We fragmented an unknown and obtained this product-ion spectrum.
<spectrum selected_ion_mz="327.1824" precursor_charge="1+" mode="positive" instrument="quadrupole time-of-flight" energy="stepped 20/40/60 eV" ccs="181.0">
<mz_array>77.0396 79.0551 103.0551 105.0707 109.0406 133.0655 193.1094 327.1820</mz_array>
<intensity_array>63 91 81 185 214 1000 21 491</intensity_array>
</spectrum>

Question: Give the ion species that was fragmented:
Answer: [M+NH4]+
Question: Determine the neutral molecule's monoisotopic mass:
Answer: 309.1477
Question: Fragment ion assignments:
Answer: 133.0655 C9H9O+, 105.0707 C8H9+, 103.0551 C8H7+, 79.0551 C6H7+, 77.0396 C6H5+
Question: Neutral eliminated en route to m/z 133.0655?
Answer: C9H14N4O
Question: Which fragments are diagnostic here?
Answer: 77.0396 = phenyl
Question: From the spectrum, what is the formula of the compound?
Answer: C18H19N3O2
Question: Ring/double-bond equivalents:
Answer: 11
Question: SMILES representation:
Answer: Cc1ccn(C)c1C(=O)N1CCOC(c2cccc(C#N)c2)C1
Question: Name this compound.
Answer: 3-[4-(1,3-dimethyl-1H-pyrrole-2-carbonyl)morpholin-2-yl]benzonitrile
